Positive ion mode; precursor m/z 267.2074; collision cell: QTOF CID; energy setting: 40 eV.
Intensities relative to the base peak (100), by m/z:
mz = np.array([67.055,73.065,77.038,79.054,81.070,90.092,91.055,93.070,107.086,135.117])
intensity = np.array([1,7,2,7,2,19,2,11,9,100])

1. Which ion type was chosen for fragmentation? [M+H]+
2. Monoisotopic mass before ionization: 266.1994
3. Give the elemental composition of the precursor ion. C15H27N2O2+
4. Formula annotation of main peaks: 135.117 C10H15+, 107.086 C8H11+, 93.070 C7H9+, 90.092 C4H12NO+, 79.054 C6H7+
5. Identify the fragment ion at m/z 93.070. C7H9+
6. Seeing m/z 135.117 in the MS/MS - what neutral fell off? C5H12N2O2
7. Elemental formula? C15H26N2O2
8. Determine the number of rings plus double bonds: 4
9. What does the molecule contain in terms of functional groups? alcohol, urea
10. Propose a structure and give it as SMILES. CC(C)(CO)NC(=O)NC12CC3CC(CC(C3)C1)C2
